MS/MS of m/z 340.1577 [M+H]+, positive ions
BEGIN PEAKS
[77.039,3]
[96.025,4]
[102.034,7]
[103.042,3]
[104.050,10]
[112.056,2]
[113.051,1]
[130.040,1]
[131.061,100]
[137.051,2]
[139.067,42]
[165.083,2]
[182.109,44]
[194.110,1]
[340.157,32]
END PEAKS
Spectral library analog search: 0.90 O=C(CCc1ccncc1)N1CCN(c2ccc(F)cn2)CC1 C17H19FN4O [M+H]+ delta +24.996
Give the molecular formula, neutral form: C18H18FN5O
Which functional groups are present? amide, aniline nitrogen, nitrile, benzene ring, pyridine, piperazine, aryl fluoride
Elucidated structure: N#Cc1ccc(NCC(=O)N2CCN(c3ccc(F)cn3)CC2)cc1
Instrument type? Bruker timsTOF Pro 2
CE: stepped 20/40/60 eV
CCS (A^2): 172.1
